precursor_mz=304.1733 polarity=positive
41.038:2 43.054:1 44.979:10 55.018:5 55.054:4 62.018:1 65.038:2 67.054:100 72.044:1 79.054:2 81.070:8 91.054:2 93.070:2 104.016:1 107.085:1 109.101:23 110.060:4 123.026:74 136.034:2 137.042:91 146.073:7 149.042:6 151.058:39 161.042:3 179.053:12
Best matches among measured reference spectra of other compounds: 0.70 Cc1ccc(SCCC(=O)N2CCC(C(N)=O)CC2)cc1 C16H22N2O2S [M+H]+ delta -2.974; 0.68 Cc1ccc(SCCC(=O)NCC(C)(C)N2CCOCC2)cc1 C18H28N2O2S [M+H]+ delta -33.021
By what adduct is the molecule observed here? [M+H]+
What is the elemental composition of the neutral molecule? C18H25NOS
Formula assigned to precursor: C18H26NOS+
Annotate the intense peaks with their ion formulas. 137.042 C8H9S+, 123.026 C7H7S+, 67.054 C5H7+
Annotation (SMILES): Cc1ccc(SCCC(=O)NCCC2=CCCCC2)cc1
Instrument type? Orbitrap ID-X
Energy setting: NCE 60
